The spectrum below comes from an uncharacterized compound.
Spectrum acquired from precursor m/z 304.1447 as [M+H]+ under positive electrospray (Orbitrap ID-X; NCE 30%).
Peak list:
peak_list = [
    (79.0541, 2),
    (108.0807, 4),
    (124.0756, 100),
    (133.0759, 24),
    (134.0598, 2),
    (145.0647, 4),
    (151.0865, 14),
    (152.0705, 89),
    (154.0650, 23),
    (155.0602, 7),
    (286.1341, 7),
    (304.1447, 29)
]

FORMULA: C19H17N3O
GROUPS: amide; benzene ring; pyridine
SMILES: CCc1ccc(C(=O)NN=Cc2ccc3ccccc3c2)nc1
